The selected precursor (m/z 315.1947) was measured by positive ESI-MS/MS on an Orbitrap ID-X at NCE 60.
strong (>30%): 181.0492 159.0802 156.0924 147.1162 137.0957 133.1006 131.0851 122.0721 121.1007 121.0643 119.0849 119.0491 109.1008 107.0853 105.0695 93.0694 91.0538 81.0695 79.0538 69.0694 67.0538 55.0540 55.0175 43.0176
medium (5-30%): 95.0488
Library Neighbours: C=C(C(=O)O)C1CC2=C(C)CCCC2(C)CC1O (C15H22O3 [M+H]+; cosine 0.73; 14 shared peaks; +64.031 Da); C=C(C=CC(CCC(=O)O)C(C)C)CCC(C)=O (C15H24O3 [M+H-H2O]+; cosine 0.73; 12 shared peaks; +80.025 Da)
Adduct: [M+H]+
Formula: C20H26O3
Fragments: 159.0802 C11H11O+, 119.0849 C9H11+, 109.1008 C8H13+, 105.0695 C8H9+, 91.0538 C7H7+, 79.0538 C6H7+, 67.0538 C5H7+, 43.0176 C2H3O+
Smiles: CC1=C(C=CC(C)=CC=CC(C)=CC(=O)O)C(C)(C)CCC1=O
Name: 4-Oxoretinoic acid
